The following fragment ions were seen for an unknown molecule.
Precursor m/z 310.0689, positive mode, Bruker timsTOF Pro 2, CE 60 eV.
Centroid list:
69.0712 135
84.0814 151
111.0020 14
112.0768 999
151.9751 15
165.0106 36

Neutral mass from [M+H]+: 310.0689 - 1.0073 = 309.0616 Da.
Formula: C13H15N3O2S2, +3.4 ppm, RDBE 8 (one of 69 candidates at 10 ppm).
Interpretation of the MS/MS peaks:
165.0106 C7H5N2OS+, loss of C6H11NOS
112.0768 C6H10NO+, loss of C7H6N2OS2
84.0814 C5H10N+, loss of C8H6N2O2S2
69.0712 C5H9+, loss of C8H7N3O2S2
Annotated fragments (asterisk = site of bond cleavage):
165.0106 *c1nc2ccsc2c(=O)n1C
112.0768 *CCC1CCNC1=O
Compound: Cn1c(SCCC2CCNC2=O)nc2ccsc2c1=O; Formula: C13H15N3O2S2
